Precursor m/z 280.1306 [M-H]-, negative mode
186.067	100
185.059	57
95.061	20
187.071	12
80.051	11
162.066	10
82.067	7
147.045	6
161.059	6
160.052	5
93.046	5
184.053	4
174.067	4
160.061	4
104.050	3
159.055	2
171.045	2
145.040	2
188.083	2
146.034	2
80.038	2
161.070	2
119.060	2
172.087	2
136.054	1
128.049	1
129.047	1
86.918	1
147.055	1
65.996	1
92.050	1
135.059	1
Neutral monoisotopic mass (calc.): 281.1376. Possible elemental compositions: C13H19N3O4 (+1.1 ppm), C8H20ClN7O2 (+4.2 ppm), C11H24FN3S2 (-6.0 ppm), C13H19F4NO (-8.5 ppm), C11H18F3N3O2 (+9.8 ppm); 16 CHNOPSFCl formulas within 10 ppm. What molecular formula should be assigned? C13H19N3O4. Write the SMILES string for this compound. COCC1(C(=O)O)CCCN1C(=O)c1cn(C)nc1C. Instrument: Bruker timsTOF Pro 2. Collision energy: 60 eV. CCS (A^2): 163.7.
